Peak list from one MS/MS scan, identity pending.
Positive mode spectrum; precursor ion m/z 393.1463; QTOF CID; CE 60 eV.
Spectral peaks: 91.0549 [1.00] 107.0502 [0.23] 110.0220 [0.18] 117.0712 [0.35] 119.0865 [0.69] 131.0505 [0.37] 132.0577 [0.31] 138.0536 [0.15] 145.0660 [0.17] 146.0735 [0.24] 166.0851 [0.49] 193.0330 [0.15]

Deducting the [M+H]+ adduct from the precursor gives 393.1463 - 1.0073 = 392.1390 Da.
formula_candidates=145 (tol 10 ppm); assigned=C17H23F3N2O3S; error=+2.2 ppm; rdbe=6
Observed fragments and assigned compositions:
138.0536 C5H7F3N+, loss of C12H17NO3S
110.0220 C3H3F3N+, loss of C14H21NO3S
Which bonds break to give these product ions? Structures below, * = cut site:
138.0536 *CCN(C*)CC(F)(F)F
Confirmed: CC1(C)Cc2cccc(S(=O)(=O)NCC3CCN(CC(F)(F)F)C3)c2O1 (C17H23F3N2O3S).
